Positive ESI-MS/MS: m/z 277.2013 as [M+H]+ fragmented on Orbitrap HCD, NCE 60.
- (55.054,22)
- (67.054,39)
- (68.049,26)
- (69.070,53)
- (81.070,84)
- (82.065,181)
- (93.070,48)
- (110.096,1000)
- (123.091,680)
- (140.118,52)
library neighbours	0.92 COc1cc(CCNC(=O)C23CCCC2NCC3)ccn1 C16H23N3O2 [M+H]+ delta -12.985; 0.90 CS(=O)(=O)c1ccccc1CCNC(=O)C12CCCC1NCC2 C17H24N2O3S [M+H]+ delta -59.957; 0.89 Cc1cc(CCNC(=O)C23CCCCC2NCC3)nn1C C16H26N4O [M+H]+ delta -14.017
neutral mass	276.1950
formula	C15H24N4O
fragments	123.091 C7H11N2+; 110.096 C7H12N+; 82.065 C5H8N+
smiles	Cc1cc(CCNC(=O)C23CCCC2NCC3)nn1C
